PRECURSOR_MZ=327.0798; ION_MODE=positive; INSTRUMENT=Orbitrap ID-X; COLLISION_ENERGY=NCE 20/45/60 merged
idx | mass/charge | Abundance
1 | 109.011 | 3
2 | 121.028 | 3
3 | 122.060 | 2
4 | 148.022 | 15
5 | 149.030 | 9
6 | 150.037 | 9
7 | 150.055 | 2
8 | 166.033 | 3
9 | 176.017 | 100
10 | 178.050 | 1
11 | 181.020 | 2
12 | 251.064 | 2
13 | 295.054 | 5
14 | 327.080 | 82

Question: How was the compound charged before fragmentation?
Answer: [M+H]+
Question: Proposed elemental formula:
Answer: C17H14N2O3S
Question: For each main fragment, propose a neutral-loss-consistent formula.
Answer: 176.017 C9H6NOS+; 150.037 C8H8NS+; 148.022 C8H6NS+
Question: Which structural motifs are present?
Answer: ester, amide, methoxy, benzene ring, thiazole
Question: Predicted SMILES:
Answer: c1cc(NC(=O)c2ccc3nc(C)sc3c2)ccc1C(=O)OC
Question: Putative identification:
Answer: 4-[[(2-methyl-1,3-benzothiazol-6-yl)-oxomethyl]amino]benzoic acid methyl ester
